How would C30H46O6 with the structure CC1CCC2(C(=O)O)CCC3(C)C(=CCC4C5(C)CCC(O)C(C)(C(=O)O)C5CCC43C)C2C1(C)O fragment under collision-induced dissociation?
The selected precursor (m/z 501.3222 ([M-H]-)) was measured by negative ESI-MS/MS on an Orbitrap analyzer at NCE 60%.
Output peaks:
71.0499 54
379.2985 64
439.3189 100
